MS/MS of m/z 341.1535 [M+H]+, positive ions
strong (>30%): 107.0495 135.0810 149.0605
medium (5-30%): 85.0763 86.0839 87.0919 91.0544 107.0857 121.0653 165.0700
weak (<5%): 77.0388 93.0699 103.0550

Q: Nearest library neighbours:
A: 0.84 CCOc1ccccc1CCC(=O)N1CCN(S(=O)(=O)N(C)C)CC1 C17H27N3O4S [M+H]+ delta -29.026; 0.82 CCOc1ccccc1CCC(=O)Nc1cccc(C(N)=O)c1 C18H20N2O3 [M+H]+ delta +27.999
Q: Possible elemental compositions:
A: C16H24N2O4S (+1.6 ppm), C14H26FO6P (+3.3 ppm), C18H25ClO4 (+6.1 ppm); 58 CHNOPSFCl formulas within 10 ppm
Q: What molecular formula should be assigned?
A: C16H24N2O4S
Q: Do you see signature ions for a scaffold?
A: 91.0544 = benzyl/tropylium, 77.0388 = phenyl
Q: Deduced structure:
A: CCOc1ccccc1CCC(=O)N1CCN(S(C)(=O)=O)CC1
Q: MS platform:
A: Bruker timsTOF Pro 2
Q: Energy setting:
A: 40 eV
Q: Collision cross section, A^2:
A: 176.3
